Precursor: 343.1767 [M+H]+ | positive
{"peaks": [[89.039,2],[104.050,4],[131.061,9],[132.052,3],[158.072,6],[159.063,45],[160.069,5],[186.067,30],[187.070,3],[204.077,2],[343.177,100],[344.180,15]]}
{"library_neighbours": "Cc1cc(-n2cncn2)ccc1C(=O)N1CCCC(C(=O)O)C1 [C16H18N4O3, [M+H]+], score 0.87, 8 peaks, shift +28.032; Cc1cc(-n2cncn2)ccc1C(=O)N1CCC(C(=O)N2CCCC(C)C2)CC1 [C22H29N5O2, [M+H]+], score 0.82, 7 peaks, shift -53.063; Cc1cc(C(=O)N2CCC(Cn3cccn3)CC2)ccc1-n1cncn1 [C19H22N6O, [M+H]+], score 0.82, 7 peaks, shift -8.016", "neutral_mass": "342.1692", "formula": "C18H22N4O3", "precursor_ion": "C18H23N4O3+", "fragments": "186.067 C10H8N3O+, 158.072 C9H8N3+, 104.050 C7H6N+", "rdbe": "10", "smiles": "c1(C(=O)N2CCCCC2CCC(=O)O)ccc(-n2cncn2)cc1C", "instrument": "Bruker timsTOF Pro 2", "collision_energy": "stepped 20/40/60 eV", "ccs": "189.4"}
